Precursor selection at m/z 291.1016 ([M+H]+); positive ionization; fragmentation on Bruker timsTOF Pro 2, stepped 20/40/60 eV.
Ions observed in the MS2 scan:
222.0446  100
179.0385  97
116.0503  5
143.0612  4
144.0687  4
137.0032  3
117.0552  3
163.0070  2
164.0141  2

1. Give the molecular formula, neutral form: C14H15ClN4O
2. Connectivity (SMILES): c1(CNC(=O)N2CC(=C)C2)nc2cccc(Cl)c2n1C
